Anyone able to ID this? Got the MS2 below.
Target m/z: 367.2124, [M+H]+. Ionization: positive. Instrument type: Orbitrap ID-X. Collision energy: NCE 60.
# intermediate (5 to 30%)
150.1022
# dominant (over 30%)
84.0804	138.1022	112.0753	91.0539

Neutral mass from [M+H]+: 367.2124 - 1.0073 = 366.2051 Da.
There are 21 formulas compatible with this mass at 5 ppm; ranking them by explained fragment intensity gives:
C11H24F2N10O2 -0.1 ppm, 100%
C21H26N4O2 -1.2 ppm, 100%
C16H26F4N4O +2.3 ppm, 100%
C14H23FN10O +3.0 ppm, 100%
Coverage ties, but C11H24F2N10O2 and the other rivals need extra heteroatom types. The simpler C21H26N4O2 is right (-1.2 ppm; RDBE 11).
Interpreting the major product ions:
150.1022 C8H12N3+, loss of C13H15NO2
138.1022 C7H12N3+, loss of C14H15NO2
112.0753 C6H10NO+, loss of C15H17N3O
91.0539 C7H7+, loss of C14H20N4O2; benzyl/tropylium
84.0804 C5H10N+, loss of C16H17N3O2; tetrahydropyridinium (piperidine type)
Formula C21H26N4O2 - structure Cn1nc2c(c1NC(=O)C1CCCN(C(=O)Cc3ccccc3)C1)CCC2.
